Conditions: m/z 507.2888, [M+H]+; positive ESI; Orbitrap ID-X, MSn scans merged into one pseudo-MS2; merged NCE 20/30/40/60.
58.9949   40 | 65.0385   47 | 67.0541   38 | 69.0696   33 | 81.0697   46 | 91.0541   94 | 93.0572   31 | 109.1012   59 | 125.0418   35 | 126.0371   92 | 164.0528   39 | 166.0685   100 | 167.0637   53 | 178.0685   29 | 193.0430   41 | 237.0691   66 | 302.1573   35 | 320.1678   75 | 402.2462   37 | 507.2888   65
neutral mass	506.2814
formula	C27H42N2O5S
smiles	CC(=Cc1csc(C)n1)C1CC2OC2(C)CCCC(C)C(O)C(C)C(=O)C(C)(C)C(O)CC(=O)N1
name	Ixabepilone
